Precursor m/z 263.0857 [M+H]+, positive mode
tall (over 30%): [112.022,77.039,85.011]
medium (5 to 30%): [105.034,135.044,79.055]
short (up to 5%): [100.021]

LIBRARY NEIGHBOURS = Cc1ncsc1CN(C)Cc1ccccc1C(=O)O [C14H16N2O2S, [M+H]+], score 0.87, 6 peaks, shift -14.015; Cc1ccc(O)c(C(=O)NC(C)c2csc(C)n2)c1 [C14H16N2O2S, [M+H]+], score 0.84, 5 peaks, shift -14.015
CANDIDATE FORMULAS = C8H17F3N2S2 (-0.4 ppm), C13H14N2O2S (+3.1 ppm), C15H12F2O2 (-8.1 ppm), C14H15O3P (+9.7 ppm); 33 CHNOPSFCl formulas within 10 ppm
FORMULA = C13H14N2O2S
SMILES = Cc1ncsc1CNCc1cccc2c1OCO2
INSTRUMENT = Bruker timsTOF Pro 2
COLLISION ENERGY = 60 eV
